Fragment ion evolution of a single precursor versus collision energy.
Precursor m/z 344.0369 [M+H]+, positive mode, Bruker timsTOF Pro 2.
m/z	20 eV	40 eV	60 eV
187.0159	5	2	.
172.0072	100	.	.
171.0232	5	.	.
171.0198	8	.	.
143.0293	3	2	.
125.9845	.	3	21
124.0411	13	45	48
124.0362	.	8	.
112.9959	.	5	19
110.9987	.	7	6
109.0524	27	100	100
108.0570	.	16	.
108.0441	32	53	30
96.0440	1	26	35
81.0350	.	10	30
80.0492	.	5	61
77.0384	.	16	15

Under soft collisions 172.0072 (C6H6NO3S+) leads; under hard collisions 109.0524 (C6H7NO+) leads.
{"fragments": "172.0072 C6H6NO3S+, 109.0524 C6H7NO+, 108.0441 C6H6NO+, 80.0492 C5H6N+, 77.0384 C6H5+", "formula": "C14H14ClNO5S", "smiles": "COc1cc(S(=O)(=O)Nc2cccc(O)c2)c(OC)cc1Cl"}
